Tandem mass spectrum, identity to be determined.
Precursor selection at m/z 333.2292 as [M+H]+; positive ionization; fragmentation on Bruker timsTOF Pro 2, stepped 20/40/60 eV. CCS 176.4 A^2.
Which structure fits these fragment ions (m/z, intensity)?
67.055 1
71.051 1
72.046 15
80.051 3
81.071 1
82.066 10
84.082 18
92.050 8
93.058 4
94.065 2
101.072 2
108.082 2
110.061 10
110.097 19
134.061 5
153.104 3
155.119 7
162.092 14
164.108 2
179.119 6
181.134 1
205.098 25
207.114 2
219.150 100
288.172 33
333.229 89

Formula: C18H28N4O2
Smiles: CN(C)C(=O)N1CCC(NC2CCCOC2c2ccncc2)CC1
